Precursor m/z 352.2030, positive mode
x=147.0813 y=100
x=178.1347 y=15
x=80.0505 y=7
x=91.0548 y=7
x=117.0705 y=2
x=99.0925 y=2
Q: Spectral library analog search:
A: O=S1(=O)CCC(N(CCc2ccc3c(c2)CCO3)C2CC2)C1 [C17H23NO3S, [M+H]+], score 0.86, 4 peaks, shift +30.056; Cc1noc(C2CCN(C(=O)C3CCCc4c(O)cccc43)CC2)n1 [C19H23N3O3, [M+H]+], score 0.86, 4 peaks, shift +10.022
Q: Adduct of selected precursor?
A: [M+H]+
Q: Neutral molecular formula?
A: C21H25N3O2
Q: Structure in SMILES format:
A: COc1ccc2c(c1)CCC2C(=O)N1CCN(Cc2ccncc2)CC1
Q: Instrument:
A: Bruker timsTOF Pro 2
Q: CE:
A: 40 eV
Q: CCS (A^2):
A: 178.1
